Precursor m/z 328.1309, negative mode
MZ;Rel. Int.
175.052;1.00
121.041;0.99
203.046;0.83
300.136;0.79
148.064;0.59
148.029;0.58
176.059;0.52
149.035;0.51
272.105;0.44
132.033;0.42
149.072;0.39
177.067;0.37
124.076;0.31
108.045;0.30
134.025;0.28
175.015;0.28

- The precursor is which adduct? [M-H]-
- Neutral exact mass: 329.1376
- What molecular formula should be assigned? C17H19N3O4
- Assign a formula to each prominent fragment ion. 300.136 C16H18N3O3-; 203.046 C10H7N2O3-; 176.059 C9H8N2O2-; 175.052 C9H7N2O2-; 149.035 C7H5N2O2-; 148.064 C8H8N2O-; 148.029 C7H4N2O2-; 121.041 C6H5N2O-
- Which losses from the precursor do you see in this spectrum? CO (carbon monoxide) to 300.136
- Deduced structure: Cc1noc(C)c1CCC(=O)Nc1ccc2c(c1)NC(=O)C(C)O2
- Which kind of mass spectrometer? Bruker timsTOF Pro 2
- Collision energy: 40 eV
- CCS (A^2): 179.9
